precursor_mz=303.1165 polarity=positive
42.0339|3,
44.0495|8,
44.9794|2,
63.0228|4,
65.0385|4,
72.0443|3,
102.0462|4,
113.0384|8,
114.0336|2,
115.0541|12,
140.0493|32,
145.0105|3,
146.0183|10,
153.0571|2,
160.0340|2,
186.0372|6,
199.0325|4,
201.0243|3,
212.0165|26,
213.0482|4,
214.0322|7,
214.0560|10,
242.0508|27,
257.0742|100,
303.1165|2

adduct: [M+H]+
formula: C16H18N2O2S
fragments: 257.0742 C14H13N2OS+, 242.0508 C13H10N2OS+, 214.0560 C12H10N2S+, 212.0165 C12H6NOS+, 44.0495 C2H6N+
instrument: Orbitrap ID-X, MSn scans merged into one pseudo-MS2
collision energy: merged NCE 15/20/30/40/60
